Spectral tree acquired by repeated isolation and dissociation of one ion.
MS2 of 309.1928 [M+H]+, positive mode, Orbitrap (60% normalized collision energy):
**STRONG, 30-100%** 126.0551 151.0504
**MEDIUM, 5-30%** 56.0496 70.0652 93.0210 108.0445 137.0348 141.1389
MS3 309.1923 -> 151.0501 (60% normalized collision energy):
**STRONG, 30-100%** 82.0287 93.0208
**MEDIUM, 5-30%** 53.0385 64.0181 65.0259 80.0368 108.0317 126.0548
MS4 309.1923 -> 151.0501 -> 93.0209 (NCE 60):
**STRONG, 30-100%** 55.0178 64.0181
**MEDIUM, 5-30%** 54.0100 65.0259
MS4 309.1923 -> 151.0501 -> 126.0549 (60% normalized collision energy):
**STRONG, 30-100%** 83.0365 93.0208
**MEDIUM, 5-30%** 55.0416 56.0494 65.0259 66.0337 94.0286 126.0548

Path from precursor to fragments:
C15H25N4O3+ -(C8H18N2O)-> C7H7N2O2+ -(C2H4NO)-> C5H3NO+
Formula	C15H24N4O3
Smiles	CCC(O)CN1CCN(C(=O)Nc2cccc(OC)n2)CC1
